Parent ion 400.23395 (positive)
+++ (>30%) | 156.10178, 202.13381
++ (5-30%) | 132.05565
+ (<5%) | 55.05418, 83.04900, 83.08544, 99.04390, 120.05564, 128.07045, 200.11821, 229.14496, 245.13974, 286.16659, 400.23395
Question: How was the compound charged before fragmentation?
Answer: [M+H]+
Question: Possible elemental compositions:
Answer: C21H29N5O3 (-0.9 ppm), C17H33F3N3O2P (+1.1 ppm), C16H29F4N5O2 (+2.3 ppm), C20H33NO7 (+2.4 ppm), C18H35F2NO4S (+3.0 ppm); 25 CHNOPSFCl formulas within 5 ppm
Question: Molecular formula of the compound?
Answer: C21H29N5O3
Question: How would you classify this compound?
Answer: Organoheterocyclic compounds / Azaspirodecane derivatives
Question: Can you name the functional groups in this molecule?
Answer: tertiary amine, pyridine, piperidine
Question: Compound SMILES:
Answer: C1CC2(CCN1Cc1nc(-c3ccc(N4CCCC(C)C4)nc3)no1)OCCO2
Question: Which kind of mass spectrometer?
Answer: Orbitrap ID-X
Question: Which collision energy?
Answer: NCE 45%
